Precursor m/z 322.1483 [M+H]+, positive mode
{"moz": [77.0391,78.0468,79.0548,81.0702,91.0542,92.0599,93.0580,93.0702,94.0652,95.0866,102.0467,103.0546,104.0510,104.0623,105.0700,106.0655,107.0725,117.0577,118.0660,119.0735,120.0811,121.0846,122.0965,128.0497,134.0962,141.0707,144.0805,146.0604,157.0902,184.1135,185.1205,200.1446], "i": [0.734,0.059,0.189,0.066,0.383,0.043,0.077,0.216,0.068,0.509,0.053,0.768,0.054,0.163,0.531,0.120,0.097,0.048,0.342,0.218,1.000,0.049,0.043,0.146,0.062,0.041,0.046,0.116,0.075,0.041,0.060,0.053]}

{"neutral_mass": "321.1399", "formula": "C17H23NO3S", "precursor_ion": "C17H24NO3S+", "fragments": "120.0811 C8H10N+, 103.0546 C8H7+, 77.0391 C6H5+", "diagnostic_ions": "91.0542 = benzyl/tropylium, 77.0391 = phenyl", "smiles": "Cc1c(CS(C)(=O)=O)cccc1NC(=O)CC1=CCCCC1", "instrument": "Bruker timsTOF Pro 2", "collision_energy": "60 eV", "ccs": "176.3"}
